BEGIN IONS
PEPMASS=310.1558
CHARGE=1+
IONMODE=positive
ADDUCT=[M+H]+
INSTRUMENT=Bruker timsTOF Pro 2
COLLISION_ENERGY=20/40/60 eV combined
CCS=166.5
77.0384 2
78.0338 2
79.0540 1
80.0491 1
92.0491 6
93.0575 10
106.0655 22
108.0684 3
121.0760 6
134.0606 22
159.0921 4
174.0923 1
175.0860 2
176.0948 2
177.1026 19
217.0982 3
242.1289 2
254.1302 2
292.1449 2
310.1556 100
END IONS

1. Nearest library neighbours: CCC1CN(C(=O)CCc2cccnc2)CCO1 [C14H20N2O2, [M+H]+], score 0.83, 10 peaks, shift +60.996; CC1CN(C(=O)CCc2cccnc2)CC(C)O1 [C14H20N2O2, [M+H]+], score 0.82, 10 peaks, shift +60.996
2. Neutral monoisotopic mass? 309.1477
3. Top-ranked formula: C18H19N3O2
4. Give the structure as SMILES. O=C(CCc1cccnc1)Nc1ccc(N2CCCC2=O)cc1
